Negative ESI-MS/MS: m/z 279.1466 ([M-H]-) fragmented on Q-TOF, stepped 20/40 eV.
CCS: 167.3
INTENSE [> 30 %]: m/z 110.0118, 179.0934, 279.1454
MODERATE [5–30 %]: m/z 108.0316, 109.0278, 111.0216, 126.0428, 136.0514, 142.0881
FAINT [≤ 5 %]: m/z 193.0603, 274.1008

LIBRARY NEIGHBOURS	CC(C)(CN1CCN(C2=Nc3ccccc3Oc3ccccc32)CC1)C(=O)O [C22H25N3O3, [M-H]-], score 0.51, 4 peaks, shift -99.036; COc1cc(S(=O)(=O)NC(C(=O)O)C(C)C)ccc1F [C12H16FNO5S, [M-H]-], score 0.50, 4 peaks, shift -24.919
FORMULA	C13H20N4O3
RDBE	6
GROUPS	amide; alcohol; piperazine
SMILES	CC(C)C(O)C(=O)N1CCN(c2ccc(=O)[nH]n2)CC1
